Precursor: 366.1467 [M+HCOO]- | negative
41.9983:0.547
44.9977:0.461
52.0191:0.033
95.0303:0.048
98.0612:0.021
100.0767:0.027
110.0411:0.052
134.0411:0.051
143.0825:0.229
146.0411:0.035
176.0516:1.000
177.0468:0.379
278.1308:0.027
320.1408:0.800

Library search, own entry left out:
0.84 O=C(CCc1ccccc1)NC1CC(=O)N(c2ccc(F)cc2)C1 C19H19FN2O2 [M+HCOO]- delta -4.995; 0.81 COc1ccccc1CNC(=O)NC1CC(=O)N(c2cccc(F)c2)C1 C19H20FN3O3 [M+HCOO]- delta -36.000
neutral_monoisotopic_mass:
321.1489
Which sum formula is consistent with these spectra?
C16H20FN3O3
Give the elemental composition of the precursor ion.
C17H21FN3O5-
Formula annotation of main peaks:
320.1408 C16H19FN3O3-, 177.0468 C9H6FN2O-, 176.0516 C10H7FNO-, 143.0825 C6H11N2O2-, 134.0411 C8H5FN-, 110.0411 C6H5FN-, 95.0303 C6H4F-, 41.9983 CNO-
Does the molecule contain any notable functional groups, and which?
lactam; alcohol; urea; benzene ring; piperidine; aryl fluoride
Best-matching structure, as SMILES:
O=C(NC1CC(=O)N(c2cccc(F)c2)C1)N1CCC(O)CC1
Instrument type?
Orbitrap ID-X, MSn scans merged into one pseudo-MS2
Collision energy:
merged NCE 15/20/40/60
